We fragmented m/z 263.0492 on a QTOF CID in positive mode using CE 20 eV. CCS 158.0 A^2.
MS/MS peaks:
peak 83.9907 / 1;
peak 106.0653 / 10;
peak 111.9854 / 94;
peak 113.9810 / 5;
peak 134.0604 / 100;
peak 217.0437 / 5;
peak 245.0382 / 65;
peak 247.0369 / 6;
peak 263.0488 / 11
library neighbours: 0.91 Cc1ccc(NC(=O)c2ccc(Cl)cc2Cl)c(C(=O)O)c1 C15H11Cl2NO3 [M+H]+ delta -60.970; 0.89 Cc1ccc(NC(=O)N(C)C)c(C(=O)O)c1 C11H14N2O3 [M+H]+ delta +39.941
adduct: [M+H]+
candidate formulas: C6H9F3N2O6 (+2.5 ppm), C12H10N2O3S (+2.7 ppm), C10H12FO5P (+4.9 ppm), C12H10F4S (-7.7 ppm), C6H10ClF3N4O2 (-9.6 ppm); 46 CHNOPSFCl formulas within 10 ppm
formula: C12H10N2O3S
precursor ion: C12H11N2O3S+
neutral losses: H2O (water) to 245.0382, CH2O2 (formic acid (or H2O + CO)) to 217.0437
smiles: c1cc(NC(=O)c2cscn2)cc(C(=O)O)c1C
